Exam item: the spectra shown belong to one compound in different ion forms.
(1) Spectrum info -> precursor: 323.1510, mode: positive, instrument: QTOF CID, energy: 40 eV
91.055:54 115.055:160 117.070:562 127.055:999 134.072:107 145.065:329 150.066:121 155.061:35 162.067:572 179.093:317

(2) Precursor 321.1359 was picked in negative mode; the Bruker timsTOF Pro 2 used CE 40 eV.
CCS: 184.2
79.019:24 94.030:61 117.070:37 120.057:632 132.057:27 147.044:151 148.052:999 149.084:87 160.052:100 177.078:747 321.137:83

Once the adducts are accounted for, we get 322.1437 from 323.1510 as [M+H]+; 322.1432 from 321.1359 as [M-H]-.
Formula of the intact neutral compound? C18H18N4O2. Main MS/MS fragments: from the [M+H]+ precursor, 179.093 C8H11N4O+; 162.067 C8H8N3O+; 145.065 C10H9O+; 127.055 C10H7+; 117.070 C9H9+. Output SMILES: O=C(NCCc1nnc(-c2ccco2)[nH]1)C1CC1c1ccccc1. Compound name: N-{2-[5-(furan-2-yl)-4H-1,2,4-triazol-3-yl]ethyl}-2-phenylcyclopropane-1-carboxamide.
